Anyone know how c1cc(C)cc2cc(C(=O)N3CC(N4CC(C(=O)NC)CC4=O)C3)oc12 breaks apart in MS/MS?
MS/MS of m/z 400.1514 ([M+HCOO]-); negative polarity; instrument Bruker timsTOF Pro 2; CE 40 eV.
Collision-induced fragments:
# intense (30-100%)
112.040 [C5H6NO2-]
# moderate (5-30%)
84.046 [C4H6NO-]
# faint (0-5%)
131.050 [C9H7O-]
